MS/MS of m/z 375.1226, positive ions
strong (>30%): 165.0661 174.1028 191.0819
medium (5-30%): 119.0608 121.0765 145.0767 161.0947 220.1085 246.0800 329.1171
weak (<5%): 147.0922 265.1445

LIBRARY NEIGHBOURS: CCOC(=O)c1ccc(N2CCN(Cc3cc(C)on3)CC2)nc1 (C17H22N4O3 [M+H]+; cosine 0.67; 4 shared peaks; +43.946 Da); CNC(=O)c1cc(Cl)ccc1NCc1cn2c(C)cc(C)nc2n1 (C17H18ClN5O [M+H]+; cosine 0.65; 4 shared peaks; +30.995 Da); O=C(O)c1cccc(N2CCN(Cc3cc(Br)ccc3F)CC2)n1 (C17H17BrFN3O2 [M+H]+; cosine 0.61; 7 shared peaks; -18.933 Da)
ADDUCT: [M+H]+
FORMULA: C18H19ClN4O3
NAME: 6-(4-{[(4-chlorophenyl)carbamoyl]methyl}piperazin-1-yl)pyridine-2-carboxylic acid
SMILES: O=C(CN1CCN(c2cccc(C(=O)O)n2)CC1)Nc1ccc(Cl)cc1
INSTRUMENT: Bruker timsTOF Pro 2
COLLISION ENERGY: 40 eV
CCS: 192.2
